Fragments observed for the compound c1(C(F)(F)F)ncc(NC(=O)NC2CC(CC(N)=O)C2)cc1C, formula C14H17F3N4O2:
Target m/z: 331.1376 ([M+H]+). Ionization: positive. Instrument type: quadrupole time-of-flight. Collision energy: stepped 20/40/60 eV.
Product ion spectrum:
M, 5 to 30%: 107.0611, 155.0823 [C7H11N2O2+], 227.9988, 285.0199, 314.1123 [C14H15F3N3O2+] | S, over 30%: 112.0765 [C6H10NO+], 157.0581, 177.0642 [C7H8F3N2+], 183.0371, 203.0436 [C8H6F3N2O+], 331.1382 [C14H18F3N4O2+]
Ion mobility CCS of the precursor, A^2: 173.0
